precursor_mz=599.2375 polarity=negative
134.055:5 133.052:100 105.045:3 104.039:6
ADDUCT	[2M-H]-
FORMULA	C15H16N4O3
FRAGMENTS	133.052 C6H5N4-
NAME	2-[(1H-1,2,3-benzotriazol-5-yl)carbamoyl]spiro[3.3]heptane-2-carboxylic acid
SMILES	O=C(O)C1(C(=O)Nc2ccc3[nH]nnc3c2)CC2(CCC2)C1
INSTRUMENT	Bruker timsTOF Pro 2
COLLISION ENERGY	60 eV
CCS	238.2
